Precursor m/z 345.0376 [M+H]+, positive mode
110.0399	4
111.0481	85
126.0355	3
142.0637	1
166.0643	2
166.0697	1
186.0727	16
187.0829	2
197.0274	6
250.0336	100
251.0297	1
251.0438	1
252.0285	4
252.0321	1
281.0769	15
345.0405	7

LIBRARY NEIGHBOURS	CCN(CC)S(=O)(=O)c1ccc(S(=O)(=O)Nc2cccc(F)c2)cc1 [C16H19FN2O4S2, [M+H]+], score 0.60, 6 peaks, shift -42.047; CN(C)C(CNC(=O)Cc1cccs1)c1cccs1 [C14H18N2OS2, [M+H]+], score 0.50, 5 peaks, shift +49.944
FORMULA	C13H13FN2O4S2
FRAGMENTS	250.0336 C12H9FNO2S+; 110.0399 C6H5FN+
GROUPS	aniline nitrogen; sulfonamide; benzene ring; aryl fluoride
SMILES	c1ccc(F)c(NS(=O)(=O)c2cccc(S(=O)(=O)NC)c2)c1
INSTRUMENT	Bruker timsTOF Pro 2
COLLISION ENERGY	20 eV
CCS	169.8
